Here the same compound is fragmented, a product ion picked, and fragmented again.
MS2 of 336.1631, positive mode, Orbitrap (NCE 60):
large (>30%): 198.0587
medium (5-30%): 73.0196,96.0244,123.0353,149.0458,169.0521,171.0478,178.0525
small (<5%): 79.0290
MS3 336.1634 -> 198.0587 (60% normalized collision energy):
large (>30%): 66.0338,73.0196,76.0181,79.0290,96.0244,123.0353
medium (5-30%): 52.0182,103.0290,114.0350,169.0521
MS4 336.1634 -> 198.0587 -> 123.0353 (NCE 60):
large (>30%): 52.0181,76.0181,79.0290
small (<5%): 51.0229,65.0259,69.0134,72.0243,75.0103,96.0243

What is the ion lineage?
C16H20F2N5O+ -(C9H14O)-> C7H6F2N5+
{"adduct": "[M+H]+", "formula": "C16H19F2N5O", "smiles": "FC(F)c1nnc2ccc(N3CC4(CCOCC4)C3C3CC3)nn12"}
